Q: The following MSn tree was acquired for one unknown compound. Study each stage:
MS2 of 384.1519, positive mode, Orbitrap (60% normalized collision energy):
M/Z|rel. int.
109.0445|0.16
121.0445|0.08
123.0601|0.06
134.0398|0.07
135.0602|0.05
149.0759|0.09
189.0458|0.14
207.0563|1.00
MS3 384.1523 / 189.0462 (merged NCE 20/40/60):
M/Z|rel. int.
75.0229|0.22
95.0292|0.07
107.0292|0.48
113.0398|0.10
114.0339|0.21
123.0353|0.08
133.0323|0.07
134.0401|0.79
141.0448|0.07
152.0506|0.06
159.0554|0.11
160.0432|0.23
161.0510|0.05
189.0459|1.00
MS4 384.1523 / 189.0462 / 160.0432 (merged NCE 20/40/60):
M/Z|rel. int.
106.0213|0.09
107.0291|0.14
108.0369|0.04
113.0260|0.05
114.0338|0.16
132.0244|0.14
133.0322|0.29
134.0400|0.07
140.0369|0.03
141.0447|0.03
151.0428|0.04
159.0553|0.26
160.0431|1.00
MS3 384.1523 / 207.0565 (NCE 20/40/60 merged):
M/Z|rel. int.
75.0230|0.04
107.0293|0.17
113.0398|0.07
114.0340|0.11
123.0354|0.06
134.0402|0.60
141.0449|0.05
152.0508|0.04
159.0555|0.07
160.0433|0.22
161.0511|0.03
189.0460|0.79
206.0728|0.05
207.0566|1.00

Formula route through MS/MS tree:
C21H20F2N3O2+, minus C11H14FNO gives C10H6FN2O+, minus CHO gives C9H5FN2+
Precursor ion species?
[M+H]+
Formula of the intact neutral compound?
C21H19F2N3O2
What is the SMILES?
c1(C(=O)NC2(c3ccc(F)cc3)CCOCC2)ccn(-c2ccccc2F)n1
